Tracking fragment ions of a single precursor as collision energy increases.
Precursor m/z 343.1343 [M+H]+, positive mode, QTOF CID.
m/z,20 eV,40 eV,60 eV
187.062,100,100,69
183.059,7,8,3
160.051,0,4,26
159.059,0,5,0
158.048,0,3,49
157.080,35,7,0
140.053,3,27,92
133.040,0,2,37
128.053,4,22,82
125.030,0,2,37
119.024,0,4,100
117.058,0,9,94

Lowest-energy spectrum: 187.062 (C9H7N4O+) on top. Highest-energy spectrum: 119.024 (C6H3N2O+) on top.
Fragments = 187.062 C9H7N4O+, 160.051 C8H6N3O+, 157.080 C7H13N2S+, 140.053 C7H10NS+, 133.040 C7H5N2O+, 128.053 C6H10NS+, 125.030 C6H7NS+, 119.024 C6H3N2O+
Formula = C16H18N6OS
Smiles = n1(-c2ccc(NC(=O)NCCc3ncc(CC)s3)cn2)cccn1
